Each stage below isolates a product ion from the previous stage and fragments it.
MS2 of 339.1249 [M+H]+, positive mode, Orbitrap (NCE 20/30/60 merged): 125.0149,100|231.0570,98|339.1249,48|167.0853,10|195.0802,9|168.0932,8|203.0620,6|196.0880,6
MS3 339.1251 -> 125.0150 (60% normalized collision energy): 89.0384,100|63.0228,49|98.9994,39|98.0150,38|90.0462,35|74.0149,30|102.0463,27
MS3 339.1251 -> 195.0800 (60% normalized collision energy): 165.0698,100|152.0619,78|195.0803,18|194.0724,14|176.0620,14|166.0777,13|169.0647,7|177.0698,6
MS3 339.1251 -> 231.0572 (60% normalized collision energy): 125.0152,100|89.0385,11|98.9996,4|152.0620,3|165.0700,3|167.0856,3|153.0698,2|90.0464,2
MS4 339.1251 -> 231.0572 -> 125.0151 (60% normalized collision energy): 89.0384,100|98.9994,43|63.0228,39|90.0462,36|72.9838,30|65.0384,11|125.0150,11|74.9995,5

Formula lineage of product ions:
C20H20ClN2O+ -(C13H14N2O)-> C7H6Cl+
C20H20ClN2O+ -(C6H9ClN2)-> C14H11O+
C20H20ClN2O+ -(C6H8N2)-> C14H12ClO+ -(C7H6O)-> C7H6Cl+
Q: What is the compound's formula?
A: C20H19ClN2O
Q: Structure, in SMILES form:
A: c1ccc(COc2cccc(CNCc3cccnc3)c2)c(Cl)c1
Q: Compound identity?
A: N-{3-[(2-chlorobenzyl)oxy]benzyl}-N-(3-pyridinylmethyl)amine
